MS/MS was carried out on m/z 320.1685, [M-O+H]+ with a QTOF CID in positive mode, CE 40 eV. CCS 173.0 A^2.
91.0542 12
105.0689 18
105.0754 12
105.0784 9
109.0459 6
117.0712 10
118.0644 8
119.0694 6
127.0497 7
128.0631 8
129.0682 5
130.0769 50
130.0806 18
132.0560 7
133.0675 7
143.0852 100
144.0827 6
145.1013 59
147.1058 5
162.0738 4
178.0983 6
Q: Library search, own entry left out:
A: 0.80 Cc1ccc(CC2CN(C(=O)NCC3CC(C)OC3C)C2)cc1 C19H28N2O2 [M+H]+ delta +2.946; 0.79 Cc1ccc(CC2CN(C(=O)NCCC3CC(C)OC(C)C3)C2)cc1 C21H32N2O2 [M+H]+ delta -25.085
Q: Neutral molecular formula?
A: C18H25NO3S
Q: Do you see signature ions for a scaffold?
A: 91.0542 = benzyl/tropylium
Q: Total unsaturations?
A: 7
Q: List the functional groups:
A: amide, sulfone, benzene ring, pyrrolidine
Q: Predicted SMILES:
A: CS(=O)(=O)C1CCN(C(=O)c2ccc(C3CCCCC3)cc2)C1
Q: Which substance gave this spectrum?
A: 1-(4-cyclohexylbenzoyl)-3-methanesulfonylpyrrolidine
